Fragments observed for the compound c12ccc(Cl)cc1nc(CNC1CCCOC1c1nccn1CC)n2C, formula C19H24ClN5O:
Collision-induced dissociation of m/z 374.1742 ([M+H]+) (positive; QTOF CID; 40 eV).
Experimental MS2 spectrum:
# m/z	RA	Annotation
97.077	0.052	C5H9N2+
109.077	0.393	C6H9N2+
111.093	0.090	C6H11N2+
151.088	0.126
167.038	0.120	C8H8ClN2+
177.103	0.109	C10H13N2O+
179.038	0.467	C9H8ClN2+
179.119	0.965
181.134	0.261	C10H17N2O+
191.119	0.046	C11H15N2O+
208.145	1.000	C11H18N3O+
Ion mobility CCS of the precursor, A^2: 189.5
